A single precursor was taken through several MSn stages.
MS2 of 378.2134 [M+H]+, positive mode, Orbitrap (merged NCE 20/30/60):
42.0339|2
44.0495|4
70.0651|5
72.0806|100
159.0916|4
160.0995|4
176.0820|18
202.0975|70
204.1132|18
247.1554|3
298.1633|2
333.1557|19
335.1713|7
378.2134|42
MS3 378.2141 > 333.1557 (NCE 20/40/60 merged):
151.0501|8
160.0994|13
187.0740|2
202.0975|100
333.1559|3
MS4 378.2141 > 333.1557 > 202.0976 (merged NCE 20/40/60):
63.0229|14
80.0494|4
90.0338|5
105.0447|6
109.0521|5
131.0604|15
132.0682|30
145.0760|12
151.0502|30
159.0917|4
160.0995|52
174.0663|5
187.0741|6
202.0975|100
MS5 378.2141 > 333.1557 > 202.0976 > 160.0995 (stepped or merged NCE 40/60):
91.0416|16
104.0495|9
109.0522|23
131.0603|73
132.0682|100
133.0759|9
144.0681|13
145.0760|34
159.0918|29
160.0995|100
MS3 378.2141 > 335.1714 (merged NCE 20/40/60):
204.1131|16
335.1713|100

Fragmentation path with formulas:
C18H28N5O4+ -(C2H7N)-> C16H21N4O4+ -(C5H9NO3)-> C11H12N3O+ -(CNO)-> C10H12N2+
C18H28N5O4+ -(C2H5N)-> C16H23N4O4+
Molecular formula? C18H27N5O4. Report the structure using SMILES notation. COC(=O)C1CN(C(=O)NCc2ccnc(N3CCN(C)CC3)c2)CCO1.
